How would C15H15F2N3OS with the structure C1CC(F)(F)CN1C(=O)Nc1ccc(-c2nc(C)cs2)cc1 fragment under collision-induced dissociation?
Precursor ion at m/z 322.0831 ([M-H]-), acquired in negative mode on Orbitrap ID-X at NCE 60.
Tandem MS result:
41.9981 7%; 66.0344 15%; 70.9955 13%; 84.0249 6%; 117.0452 100%; 189.0484 67%
